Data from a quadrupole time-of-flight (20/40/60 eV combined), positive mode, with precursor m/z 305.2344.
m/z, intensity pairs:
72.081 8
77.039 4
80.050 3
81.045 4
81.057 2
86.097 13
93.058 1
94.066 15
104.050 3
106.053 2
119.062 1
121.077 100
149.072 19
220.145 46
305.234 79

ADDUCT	[M+H]+
NEUTRAL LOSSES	C5H11N (piperidine) to 220.145
FORMULA	C17H28N4O
RDBE	6
GROUPS	amide; tertiary amine; piperidine; pyrazole
SMILES	CC(C)(CNC(=O)C1CCc2cn[nH]c2C1)N1CCCCC1
